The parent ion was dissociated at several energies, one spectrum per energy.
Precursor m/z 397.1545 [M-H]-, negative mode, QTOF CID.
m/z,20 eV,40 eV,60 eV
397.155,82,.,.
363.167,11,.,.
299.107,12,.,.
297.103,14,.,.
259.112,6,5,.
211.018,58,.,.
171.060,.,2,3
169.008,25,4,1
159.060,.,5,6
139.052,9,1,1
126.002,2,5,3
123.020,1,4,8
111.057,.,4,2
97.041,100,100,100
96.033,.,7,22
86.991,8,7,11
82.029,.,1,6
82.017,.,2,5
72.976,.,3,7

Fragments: 299.107 C13H19N2O4S-, 297.103 C12H17N4O3S-, 211.018 C8H7N2O3S-, 169.008 C6H5N2O2S-, 97.041 C4H5N2O-, 96.033 C4H4N2O-, 86.991 C3H3OS-
Formula: C17H26N4O5S
Smiles: c1(C)cc(NC(=O)CSCC(=O)N2CCN(C(=O)OC(C)(C)C)CC2)no1
Name: tert-butyl 4-[2-({[(5-methyl-1,2-oxazol-3-yl)carbamoyl]methyl}sulfanyl)acetyl]piperazine-1-carboxylate
